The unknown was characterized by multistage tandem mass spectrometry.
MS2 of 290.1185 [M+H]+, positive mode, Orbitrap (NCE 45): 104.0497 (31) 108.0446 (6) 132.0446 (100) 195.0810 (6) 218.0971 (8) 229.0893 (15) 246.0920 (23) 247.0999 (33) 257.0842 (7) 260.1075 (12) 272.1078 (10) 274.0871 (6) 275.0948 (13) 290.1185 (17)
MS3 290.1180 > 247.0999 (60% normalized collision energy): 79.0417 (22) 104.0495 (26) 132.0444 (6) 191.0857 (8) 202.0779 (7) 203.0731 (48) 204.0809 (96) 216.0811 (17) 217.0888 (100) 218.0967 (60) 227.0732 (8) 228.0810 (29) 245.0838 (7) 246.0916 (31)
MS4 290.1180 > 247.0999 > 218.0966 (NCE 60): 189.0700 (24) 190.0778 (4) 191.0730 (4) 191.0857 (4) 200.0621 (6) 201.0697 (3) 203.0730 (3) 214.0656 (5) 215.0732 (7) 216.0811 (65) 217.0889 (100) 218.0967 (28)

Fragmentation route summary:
C19H16NO2+ -(C2H3O)-> C17H13NO+ -(CHO)-> C16H12N+
1. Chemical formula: C19H15NO2
2. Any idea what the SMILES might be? COc1ccc2cc(C(=O)C=Cc3cccnc3)ccc2c1
